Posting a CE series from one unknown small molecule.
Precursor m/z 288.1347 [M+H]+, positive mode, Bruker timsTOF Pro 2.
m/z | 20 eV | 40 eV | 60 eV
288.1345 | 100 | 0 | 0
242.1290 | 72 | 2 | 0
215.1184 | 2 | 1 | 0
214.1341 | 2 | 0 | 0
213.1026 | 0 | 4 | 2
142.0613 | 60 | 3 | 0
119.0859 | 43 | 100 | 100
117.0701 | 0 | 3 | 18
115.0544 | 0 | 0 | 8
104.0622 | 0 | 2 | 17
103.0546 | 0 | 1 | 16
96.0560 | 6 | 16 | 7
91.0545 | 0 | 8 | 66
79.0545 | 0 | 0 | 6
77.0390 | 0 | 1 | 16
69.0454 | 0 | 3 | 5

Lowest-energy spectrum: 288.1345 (C15H18N3O3+) on top. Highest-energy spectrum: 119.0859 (C9H11+) on top.
1. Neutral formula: C15H17N3O3
2. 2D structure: Cc1cc(C)cc(CC(=O)Nc2cnn(CC(=O)O)c2)c1
3. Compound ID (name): 2-{4-[2-(3,5-dimethylphenyl)acetamido]-1H-pyrazol-1-yl}acetic acid
